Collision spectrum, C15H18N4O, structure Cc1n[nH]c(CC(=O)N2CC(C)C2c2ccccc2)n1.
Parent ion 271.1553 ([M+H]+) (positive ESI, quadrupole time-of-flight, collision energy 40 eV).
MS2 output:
**W (below 5%)** 153.078 [C6H9N4O+], 115.055 [C9H7+]
**M (5-30%)** 91.055 [C7H7+], 129.071 [C10H9+], 116.063 [C9H8+]
**S (above 30% of base peak)** 124.051 [C5H6N3O+], 96.056 [C4H6N3+], 131.086 [C10H11+]
